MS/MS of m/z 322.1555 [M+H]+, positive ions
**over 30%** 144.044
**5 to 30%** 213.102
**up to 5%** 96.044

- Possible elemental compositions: C19H19N3O2 (+1.5 ppm), C11H20F5N3O2 (+2.0 ppm), C8H22ClF2N7O2 (-2.9 ppm), C18H24ClNO2 (-4.2 ppm); 19 CHNOPSFCl formulas within 5 ppm
- Give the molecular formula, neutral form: C19H19N3O2
- Assign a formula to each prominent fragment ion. 213.102 C13H13N2O+; 144.044 C9H6NO+
- Which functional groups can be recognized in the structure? amide; benzene ring; pyridine; indole; pyrrolidine
- Assigned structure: Cc1ccc(OC2CCN(C(=O)c3ccc4cc[nH]c4c3)C2)nc1
- Which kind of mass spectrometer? Orbitrap ID-X
- Energy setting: 30% (normalized)
